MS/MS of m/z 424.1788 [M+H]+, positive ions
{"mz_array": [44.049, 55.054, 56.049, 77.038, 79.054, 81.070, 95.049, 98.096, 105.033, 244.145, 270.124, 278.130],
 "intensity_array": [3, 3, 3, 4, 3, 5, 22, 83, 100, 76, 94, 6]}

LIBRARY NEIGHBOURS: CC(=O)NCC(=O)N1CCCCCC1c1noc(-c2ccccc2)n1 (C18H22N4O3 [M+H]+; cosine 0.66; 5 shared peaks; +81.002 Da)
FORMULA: C22H22FN5O3
RDBE: 14
SMILES: NC(=O)c1cc(NC(=O)N2CCCCCC2c2noc(-c3ccccc3)n2)ccc1F
INSTRUMENT: Orbitrap ID-X
COLLISION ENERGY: merged NCE 15/20/60
